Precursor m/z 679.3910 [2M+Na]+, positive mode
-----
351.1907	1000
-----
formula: C17H24N6O
instrument: Bruker timsTOF Pro 2
collision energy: 60 eV
ccs: 257.4
